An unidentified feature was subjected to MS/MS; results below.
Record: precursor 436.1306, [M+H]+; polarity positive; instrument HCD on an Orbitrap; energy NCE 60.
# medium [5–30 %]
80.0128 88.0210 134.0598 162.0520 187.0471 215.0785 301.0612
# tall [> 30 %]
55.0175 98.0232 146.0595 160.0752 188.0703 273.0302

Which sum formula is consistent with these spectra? C21H20F3N3O2S
Structure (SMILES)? CCN1C(=O)C(CC(=O)Nc2cccc(C)c2)SC1=Nc1cccc(C(F)(F)F)c1
Identity: 2-(3-ethyl-4-oxo-2-{[3-(trifluoromethyl)phenyl]imino}-1,3-thiazolidin-5-yl)-N-(3-methylphenyl)acetamide
